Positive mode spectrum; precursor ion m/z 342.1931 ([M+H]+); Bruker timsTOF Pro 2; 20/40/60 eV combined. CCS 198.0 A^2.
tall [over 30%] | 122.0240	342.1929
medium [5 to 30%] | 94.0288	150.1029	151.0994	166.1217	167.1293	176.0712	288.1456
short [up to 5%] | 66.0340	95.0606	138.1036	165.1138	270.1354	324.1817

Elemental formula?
C18H23N5O2
Does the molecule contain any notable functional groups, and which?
amide, pyridine, pyrimidine
SMILES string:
Cc1cc(CNC(=O)c2ccc(OCC3CC3)nc2)nc(N(C)C)n1
Library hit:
6-(cyclopropylmethoxy)-N-{[2-(dimethylamino)-6-methylpyrimidin-4-yl]methyl}pyridine-3-carboxamide
